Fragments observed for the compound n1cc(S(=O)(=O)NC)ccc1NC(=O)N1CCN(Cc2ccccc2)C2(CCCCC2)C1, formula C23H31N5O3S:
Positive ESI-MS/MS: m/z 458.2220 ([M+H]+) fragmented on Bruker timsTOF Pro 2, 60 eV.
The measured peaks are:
214.029 : 999; 91.055 : 711; 185.002 : 190; 134.097 : 181; 95.087 : 124; 120.033 : 114; 121.040 : 111; 137.036 : 82
